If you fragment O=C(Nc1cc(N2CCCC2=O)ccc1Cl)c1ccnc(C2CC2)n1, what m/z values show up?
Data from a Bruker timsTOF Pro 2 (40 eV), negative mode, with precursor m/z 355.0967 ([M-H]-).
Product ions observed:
355.0930, 13.3; 235.0261, 14.1; 217.0148, 3.1; 207.0330, 100.0; 191.0045, 12.3; 128.0502, 9.9; 119.0683, 7.6; 119.0607, 19.2; 91.0300, 6.0
